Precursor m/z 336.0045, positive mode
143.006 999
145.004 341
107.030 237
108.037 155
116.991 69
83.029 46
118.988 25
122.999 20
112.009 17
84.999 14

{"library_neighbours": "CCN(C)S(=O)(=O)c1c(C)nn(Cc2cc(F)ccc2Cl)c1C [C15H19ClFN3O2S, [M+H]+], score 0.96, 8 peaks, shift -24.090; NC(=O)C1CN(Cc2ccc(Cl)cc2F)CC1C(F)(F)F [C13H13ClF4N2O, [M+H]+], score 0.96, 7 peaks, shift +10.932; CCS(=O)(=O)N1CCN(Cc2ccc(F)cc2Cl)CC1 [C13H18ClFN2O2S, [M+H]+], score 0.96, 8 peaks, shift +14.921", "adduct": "[M+H]+", "candidate_formulas": "C11H11ClFN3O2S2 (+2.1 ppm), C15H8F2NO2PS (-2.7 ppm), C6H12Cl2FN7S2 (+4.6 ppm), C9H7FN3O8P (+5.2 ppm), C9H10ClF4N3S2 (+9.4 ppm); 93 CHNOPSFCl formulas within 10 ppm", "formula": "C11H11ClFN3O2S2", "groups": "sulfonamide, benzene ring, thiazole, aryl fluoride, aryl chloride", "smiles": "CN(Cc1c(F)cccc1Cl)c1ncc(S(N)(=O)=O)s1", "instrument": "Bruker timsTOF Pro 2", "collision_energy": "60 eV", "ccs": "166.9"}
